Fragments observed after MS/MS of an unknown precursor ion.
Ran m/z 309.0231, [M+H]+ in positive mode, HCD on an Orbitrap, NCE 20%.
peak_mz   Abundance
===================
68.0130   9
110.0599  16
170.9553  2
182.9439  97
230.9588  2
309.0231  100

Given [M+H]+, one obtains M = 309.0231 - 1.0073 = 308.0158 Da.
Allowing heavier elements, C13H13BrN2O2 fits at -0.7 ppm (RDBE 8).
Diagnostic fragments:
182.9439 C7H4BrO+, loss of C6H10N2O
110.0599 C6H8NO+, loss of C7H6BrNO
68.0130 C3H2NO+, loss of C10H12BrNO
Bond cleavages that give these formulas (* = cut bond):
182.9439 *C(=O)c1ccccc1Br
110.0599 *NC1=CC(=O)CCC1
Confirmed: O=C1C=C(NNC(=O)c2ccccc2Br)CCC1 (C13H13BrN2O2).
